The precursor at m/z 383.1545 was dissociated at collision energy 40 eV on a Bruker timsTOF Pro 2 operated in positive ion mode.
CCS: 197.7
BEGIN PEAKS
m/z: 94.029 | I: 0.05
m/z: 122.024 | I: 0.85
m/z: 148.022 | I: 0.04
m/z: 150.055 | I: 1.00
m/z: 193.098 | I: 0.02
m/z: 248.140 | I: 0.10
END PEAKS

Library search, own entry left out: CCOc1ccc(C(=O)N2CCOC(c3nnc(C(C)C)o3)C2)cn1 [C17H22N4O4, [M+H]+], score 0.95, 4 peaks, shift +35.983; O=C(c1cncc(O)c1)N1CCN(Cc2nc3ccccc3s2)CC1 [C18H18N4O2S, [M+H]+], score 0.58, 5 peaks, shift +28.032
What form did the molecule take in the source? [M+H]+
Formulas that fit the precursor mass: C20H22N4O2S (+2.3 ppm), C14H22ClF3N6O (-6.1 ppm), C25H22N2S (-8.2 ppm), C13H27N4O5PS (+8.5 ppm); 112 CHNOPSFCl formulas within 10 ppm
Deduce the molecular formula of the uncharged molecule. C20H22N4O2S
What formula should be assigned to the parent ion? C20H23N4O2S+
Proposed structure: CCOc1ccc(C(=O)N2CCN(Cc3nc4ccccc4s3)CC2)cn1
